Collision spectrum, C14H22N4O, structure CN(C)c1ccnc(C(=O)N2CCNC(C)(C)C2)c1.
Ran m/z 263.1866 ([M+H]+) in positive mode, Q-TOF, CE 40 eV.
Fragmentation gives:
245.1769 : 40 C14H21N4+
192.1138 : 318 C10H14N3O+
148.0874 : 244 C8H10N3+
121.0764 : 999 C7H9N2+
106.0526 : 44 C6H6N2+
98.0965 : 59 C6H12N+
